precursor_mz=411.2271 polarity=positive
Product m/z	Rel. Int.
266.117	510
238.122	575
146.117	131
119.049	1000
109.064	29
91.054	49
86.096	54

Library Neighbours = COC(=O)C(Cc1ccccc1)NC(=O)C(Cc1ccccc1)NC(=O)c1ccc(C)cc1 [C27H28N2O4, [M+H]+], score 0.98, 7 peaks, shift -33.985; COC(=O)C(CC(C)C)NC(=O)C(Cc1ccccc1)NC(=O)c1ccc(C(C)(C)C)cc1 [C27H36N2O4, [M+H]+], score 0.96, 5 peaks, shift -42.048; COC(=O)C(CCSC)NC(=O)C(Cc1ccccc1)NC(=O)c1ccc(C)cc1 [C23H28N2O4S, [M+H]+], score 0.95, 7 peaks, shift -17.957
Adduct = [M+H]+
Formula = C24H30N2O4
Fragments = 266.117 C17H16NO2+; 238.122 C16H16NO+; 146.117 C7H16NO2+; 119.049 C8H7O+; 86.096 C5H12N+
Diagnostic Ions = 91.054 = benzyl/tropylium; 86.096 = leucine/isoleucine immonium
Smiles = COC(=O)C(CC(C)C)NC(=O)C(Cc1ccccc1)NC(=O)c1ccc(C)cc1
Instrument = Orbitrap ID-X
Collision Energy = merged NCE 15/20/60
